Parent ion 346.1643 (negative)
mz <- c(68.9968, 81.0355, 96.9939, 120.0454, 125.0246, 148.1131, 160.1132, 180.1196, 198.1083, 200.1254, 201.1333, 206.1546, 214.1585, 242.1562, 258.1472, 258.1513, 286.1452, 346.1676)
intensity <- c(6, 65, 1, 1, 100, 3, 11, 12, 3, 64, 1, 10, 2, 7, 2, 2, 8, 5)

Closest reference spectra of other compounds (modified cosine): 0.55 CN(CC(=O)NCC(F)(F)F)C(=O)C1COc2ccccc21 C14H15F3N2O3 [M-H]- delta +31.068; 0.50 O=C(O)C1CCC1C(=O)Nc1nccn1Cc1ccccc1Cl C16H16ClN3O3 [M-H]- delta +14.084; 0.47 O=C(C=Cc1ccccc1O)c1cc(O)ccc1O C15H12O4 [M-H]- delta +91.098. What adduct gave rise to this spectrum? [M-H]-. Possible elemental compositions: C17H24F3NO3 (+2.2 ppm), C11H26FN3O8 (+3.4 ppm), C10H27F2N7S2 (-6.2 ppm), C17H30ClNO2S (+8.6 ppm), C13H20F3N7O (+9.9 ppm); 43 CHNOPSFCl formulas within 10 ppm. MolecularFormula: C17H24F3NO3. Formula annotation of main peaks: 206.1546 C13H20NO-; 200.1254 C11H16F2N-; 180.1196 C11H15FN-; 160.1132 C11H14N-; 125.0246 C6H5O3-. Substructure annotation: carboxylic acid, amide, pyrrolidine, trifluoromethyl. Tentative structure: O=C(CC1(C(=O)O)CC1)N1CC(C2CCCCC2)CC1C(F)(F)F. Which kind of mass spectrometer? Bruker timsTOF Pro 2. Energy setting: 40 eV. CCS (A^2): 173.7.
